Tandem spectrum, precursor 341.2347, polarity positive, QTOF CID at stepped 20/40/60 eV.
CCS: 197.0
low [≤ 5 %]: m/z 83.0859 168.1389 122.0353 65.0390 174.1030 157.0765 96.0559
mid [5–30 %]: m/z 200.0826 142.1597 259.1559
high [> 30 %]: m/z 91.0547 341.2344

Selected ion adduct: [M+H]+. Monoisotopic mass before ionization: 340.2263. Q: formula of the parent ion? C20H29N4O+. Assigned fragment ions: 259.1559 C14H19N4O+; 200.0826 C11H10N3O+; 142.1597 C9H20N+; 91.0547 C7H7+; 83.0859 C6H11+. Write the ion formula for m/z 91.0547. C7H7+. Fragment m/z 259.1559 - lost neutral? C6H10. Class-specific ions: 91.0547 = benzyl/tropylium. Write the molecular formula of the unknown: C20H28N4O. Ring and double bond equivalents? 9. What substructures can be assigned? urea; benzene ring; pyrazole. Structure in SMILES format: CCCN(C(=O)Nc1cnn(Cc2ccccc2)c1)C1CCCCC1. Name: 3-(1-benzyl-1H-pyrazol-4-yl)-1-cyclohexyl-1-propylurea.
